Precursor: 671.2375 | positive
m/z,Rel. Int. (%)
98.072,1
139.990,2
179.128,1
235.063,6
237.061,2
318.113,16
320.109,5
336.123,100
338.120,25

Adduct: [2M+H]+
Formula: C15H18ClN5O2
Precursor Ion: C30H37Cl2N10O4+
Smiles: Cn1cnnc1CC1(O)CCCN(C(=O)c2ccncc2Cl)C1
Name: 1-(3-chloropyridine-4-carbonyl)-3-[(4-methyl-4H-1,2,4-triazol-3-yl)methyl]piperidin-3-ol
Instrument: Bruker timsTOF Pro 2
Collision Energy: 20/40/60 eV combined
Ccs: 236.4
